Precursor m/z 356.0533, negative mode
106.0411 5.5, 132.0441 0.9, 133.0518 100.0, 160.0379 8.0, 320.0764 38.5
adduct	[M+Cl]-
formula	C14H10F3N5O
fragments	320.0764 C14H9F3N5O-, 160.0379 C7H5F3N-, 133.0518 C6H5N4-
smiles	O=C(Nc1cccc(C(F)(F)F)c1)Nc1cccn2ncnc12
name	3-{[1,2,4]TRIAZOLO[1,5-A]PYRIDIN-8-YL}-1-[3-(TRIFLUOROMETHYL)PHENYL]UREA
instrument	Orbitrap ID-X, MSn scans merged into one pseudo-MS2
collision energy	NCE 15/20/40/60 merged
